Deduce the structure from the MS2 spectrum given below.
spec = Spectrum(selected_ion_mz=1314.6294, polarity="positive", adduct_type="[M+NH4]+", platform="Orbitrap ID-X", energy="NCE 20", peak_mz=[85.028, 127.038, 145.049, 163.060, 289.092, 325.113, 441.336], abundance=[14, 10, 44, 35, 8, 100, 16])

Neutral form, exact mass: 1296.5986. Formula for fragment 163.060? C6H11O5+. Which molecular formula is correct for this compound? C60H96O30. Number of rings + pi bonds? 13. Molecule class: Prenol lipids / Terpene glycosides. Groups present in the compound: ester; alcohol; glycoside. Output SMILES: CC12CCC3C(C)(CCC(O)C3(C)C(=O)OC3OC(CO)C(O)C(O)C3O)C1CC=C1C3CC(C)(C)CCC3(C(=O)OC3OC(COC4OC(CO)C(O)C(O)C4OC4OC(CO)C(O)C(O)C4O)C(O)C(OC4OC(CO)C(O)C(O)C4O)C3O)CCC12C.
